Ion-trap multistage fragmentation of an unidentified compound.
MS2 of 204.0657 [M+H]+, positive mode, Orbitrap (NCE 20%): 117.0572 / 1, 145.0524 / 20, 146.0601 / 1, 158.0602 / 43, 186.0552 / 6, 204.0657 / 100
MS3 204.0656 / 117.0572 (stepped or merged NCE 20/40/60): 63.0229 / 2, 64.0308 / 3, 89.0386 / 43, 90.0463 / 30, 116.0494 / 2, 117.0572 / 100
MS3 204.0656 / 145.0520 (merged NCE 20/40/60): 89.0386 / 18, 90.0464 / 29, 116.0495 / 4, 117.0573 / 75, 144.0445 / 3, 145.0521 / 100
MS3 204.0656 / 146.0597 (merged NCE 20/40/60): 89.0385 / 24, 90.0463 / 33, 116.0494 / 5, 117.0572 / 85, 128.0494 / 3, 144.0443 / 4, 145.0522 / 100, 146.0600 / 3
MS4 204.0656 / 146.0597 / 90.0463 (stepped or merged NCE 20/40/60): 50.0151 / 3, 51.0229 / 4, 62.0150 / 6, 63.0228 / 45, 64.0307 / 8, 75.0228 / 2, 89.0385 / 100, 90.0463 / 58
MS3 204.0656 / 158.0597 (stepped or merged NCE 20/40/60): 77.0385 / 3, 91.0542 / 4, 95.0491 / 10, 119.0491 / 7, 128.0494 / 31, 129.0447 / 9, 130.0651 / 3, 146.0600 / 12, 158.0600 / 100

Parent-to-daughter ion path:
C11H10NO3+, minus C3H3O3 gives C8H7N+
C11H10NO3+, minus C2H3O2 gives C9H7NO+
C11H10NO3+, minus C2H2O2 gives C9H8NO+
C11H10NO3+, minus CH2O2 gives C10H8NO+
Question: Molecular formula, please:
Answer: C11H9NO3
Question: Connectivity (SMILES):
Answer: O=C(O)COc1cccc2cccnc12
